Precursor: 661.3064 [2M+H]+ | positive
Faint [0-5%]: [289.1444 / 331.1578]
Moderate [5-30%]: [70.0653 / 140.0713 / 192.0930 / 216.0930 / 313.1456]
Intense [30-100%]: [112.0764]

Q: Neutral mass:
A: 330.1492
Q: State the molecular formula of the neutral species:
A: C17H19FN4O2
Q: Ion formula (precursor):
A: C34H39F2N8O4+
Q: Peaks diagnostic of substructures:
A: 70.0653 = pyrrolinium (proline/pyrrolidine immonium)
Q: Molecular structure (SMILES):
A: CC(=O)N1CCCC1C(=O)Nc1cc(C)n(-c2cccc(F)c2)n1
Q: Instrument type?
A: Bruker timsTOF Pro 2
Q: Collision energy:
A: 60 eV
Q: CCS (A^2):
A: 239.9
